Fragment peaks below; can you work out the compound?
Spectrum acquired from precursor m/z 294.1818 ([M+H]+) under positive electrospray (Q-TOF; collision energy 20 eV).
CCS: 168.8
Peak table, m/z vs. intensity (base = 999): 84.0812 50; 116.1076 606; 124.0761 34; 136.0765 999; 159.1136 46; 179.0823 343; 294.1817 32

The [M+H]+ assignment implies a neutral mass of 294.1818 - 1.0073 = 293.1745 Da.
10 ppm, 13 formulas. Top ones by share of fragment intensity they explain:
C8H23N9OS -0.4 ppm, 52%
C15H23N3O3 +2.0 ppm, 100%
C10H24ClN7O +4.9 ppm, 50%
C13H20FN7 -6.5 ppm, 52%
C8H20FN9O2 +7.2 ppm, 52%
Unlike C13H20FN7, C15H23N3O3 can explain m/z 179.0823, namely as C9H11N2O2+.
Of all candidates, C15H23N3O3 explains the product ions best (+2.0 ppm, RDBE 6).
Formulas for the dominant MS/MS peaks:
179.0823 C9H11N2O2+, loss of C6H13NO
159.1136 C7H15N2O2+, loss of C8H9NO
136.0765 C8H10NO+, loss of C7H14N2O2
124.0761 C7H10NO+, loss of C8H14N2O2
116.1076 C6H14NO+, loss of C9H10N2O2
84.0812 C5H10N+, loss of C10H14N2O3
Proposed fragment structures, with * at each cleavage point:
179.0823 *C(=O)NCc1c(C)cc(C)[nH]c1=O
159.1136 *NC(=O)N(CCOC)C1CC1
136.0765 *Cc1c(C)cc(C)[nH]c1=O
124.0761 *c1c(C)cc(C)[nH]c1=O
Formula C15H23N3O3 - structure COCCN(C(=O)NCc1c(C)cc(C)[nH]c1=O)C1CC1.
